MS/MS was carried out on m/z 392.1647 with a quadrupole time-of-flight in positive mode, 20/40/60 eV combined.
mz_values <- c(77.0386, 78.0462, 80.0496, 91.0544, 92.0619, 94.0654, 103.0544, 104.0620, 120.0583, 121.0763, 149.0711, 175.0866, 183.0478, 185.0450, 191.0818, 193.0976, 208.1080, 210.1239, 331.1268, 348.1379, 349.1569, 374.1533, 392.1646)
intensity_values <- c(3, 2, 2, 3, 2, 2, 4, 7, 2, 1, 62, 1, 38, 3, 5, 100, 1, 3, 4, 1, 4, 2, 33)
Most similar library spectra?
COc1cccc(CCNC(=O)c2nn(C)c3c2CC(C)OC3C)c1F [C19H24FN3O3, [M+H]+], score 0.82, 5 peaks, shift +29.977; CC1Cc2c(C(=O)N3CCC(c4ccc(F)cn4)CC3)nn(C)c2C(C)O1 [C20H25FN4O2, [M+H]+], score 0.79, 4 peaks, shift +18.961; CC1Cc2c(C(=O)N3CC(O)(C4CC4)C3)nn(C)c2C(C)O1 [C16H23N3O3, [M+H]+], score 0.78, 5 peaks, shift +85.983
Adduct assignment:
[M+H]+
Molecular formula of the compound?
C19H25N3O4S
What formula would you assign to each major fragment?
193.0976 C10H13N2O2+; 191.0818 C10H11N2O2+; 183.0478 C9H11O2S+; 149.0711 C8H9N2O+; 104.0620 C8H8+
What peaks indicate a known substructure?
91.0544 = benzyl/tropylium, 77.0386 = phenyl
Annotated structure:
Cc1ccc(CNC(=O)c2nn(C)c3c2CC(C)OC3C)cc1S(C)(=O)=O
